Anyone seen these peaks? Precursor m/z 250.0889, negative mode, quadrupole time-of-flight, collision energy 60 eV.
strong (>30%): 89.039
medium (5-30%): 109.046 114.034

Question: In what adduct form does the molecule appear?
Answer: [M-H]-
Question: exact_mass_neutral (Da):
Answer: 251.0958
Question: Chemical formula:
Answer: C13H14FNO3
Question: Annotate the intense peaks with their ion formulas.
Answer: 114.034 C8H4N-, 109.046 C7H6F-, 89.039 C7H5-
Question: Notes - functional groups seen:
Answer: carboxylic acid, amide, benzene ring, pyrrolidine, aryl fluoride
Question: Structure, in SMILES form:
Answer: Cc1ccc(C(=O)N2CCC(C(=O)O)C2)cc1F
